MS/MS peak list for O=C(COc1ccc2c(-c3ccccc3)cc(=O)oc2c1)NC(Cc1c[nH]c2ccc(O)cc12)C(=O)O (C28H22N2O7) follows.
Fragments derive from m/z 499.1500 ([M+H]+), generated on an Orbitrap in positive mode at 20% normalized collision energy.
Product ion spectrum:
**up to 5%** 175.0867 [C10H11N2O+] 481.1390 [C28H21N2O6+]
**5 to 30%** 186.0551 [C11H8NO2+] 296.0921 [C17H14NO4+] 453.1448 [C27H21N2O5+] 499.1501 [C28H23N2O7+]
**over 30%** 146.0600 [C9H8NO+] 204.0657 [C11H10NO3+]
